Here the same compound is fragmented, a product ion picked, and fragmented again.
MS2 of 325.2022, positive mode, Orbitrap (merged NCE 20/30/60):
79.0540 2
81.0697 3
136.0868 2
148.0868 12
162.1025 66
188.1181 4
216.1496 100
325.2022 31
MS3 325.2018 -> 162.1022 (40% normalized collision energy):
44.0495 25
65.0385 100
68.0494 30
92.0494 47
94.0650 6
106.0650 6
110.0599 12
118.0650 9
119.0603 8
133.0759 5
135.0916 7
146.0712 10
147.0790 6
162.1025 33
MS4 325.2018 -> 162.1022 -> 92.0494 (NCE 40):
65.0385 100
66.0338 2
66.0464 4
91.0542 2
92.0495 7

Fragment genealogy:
C19H25N4O+ -(C10H13NO)-> C9H12N3+ -(C3H6N2)-> C6H6N+
Q: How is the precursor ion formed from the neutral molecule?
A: [M+H]+
Q: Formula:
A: C19H24N4O
Q: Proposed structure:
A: Cc1cccc(OCC2CCCN(c3cc(C4CC4)ncn3)C2)n1
